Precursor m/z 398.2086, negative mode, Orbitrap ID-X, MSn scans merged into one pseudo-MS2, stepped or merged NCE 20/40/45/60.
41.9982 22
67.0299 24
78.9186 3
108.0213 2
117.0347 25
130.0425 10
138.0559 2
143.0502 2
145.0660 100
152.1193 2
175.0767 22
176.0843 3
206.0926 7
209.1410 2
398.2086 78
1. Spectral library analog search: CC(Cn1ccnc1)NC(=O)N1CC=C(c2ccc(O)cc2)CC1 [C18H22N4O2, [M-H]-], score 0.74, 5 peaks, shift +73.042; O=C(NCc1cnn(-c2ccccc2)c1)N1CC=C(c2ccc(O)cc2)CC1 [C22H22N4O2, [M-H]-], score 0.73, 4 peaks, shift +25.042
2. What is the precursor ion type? [M-H]-
3. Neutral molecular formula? C22H29N3O4
4. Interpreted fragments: 145.0660 C10H9O-, 117.0347 C8H5O-, 67.0299 C3H3N2-
5. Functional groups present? amide; alcohol; methoxy; benzene ring; imidazole
6. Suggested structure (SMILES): COc1ccc(C2(C(=O)NC3CC(Cn4ccnc4)CC3O)CCOCC2)cc1
